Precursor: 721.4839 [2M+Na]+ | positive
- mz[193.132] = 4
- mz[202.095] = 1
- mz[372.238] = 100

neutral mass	349.2478
formula	C18H31N5O2
precursor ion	C36H62N10NaO4+
name	N-[1-(butan-2-yl)-5-methyl-1H-pyrazol-3-yl]-4-(2-methylpropanoyl)-1,4-diazepane-1-carboxamide
smiles	CCC(C)n1nc(NC(=O)N2CCCN(C(=O)C(C)C)CC2)cc1C
instrument	Bruker timsTOF Pro 2
collision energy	stepped 20/40/60 eV
ccs	264.9
